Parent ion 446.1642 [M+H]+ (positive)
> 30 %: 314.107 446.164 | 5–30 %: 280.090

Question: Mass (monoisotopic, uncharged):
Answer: 445.1572
Question: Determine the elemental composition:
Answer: C24H23N5O2S
Question: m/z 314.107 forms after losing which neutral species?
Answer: C9H8O
Question: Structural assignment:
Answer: Cc1cccc(CC(=O)Nc2cc(-c3cccs3)nn2-c2nc(=O)c3c([nH]2)CCCC3)c1
Question: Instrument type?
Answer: Orbitrap ID-X
Question: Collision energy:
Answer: NCE 20
